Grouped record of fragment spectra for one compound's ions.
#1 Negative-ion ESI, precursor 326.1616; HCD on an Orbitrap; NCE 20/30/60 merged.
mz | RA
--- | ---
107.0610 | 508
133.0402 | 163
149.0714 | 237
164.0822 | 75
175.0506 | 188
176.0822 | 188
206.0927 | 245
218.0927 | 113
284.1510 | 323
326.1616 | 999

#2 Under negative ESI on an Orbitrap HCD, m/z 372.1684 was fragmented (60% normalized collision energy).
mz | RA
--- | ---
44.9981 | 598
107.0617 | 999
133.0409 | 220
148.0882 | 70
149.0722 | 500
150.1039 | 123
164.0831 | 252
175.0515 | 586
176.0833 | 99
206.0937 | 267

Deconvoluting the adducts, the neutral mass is 327.1689 from 326.1616 as [M-H]-; 327.1702 from 372.1684 as [M+HCOO]-.
FORMULA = C17H21N5O2
FRAGMENTS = from the [M+HCOO]- precursor, 206.0937 C10H12N3O2-, 175.0515 C9H7N2O2-, 164.0831 C8H10N3O-, 149.0722 C8H9N2O-, 107.0617 C6H7N2-
SMILES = CC(=O)Nc1cccc(NC(=O)CN2Cc3cn[nH]c3C(C)C2)c1
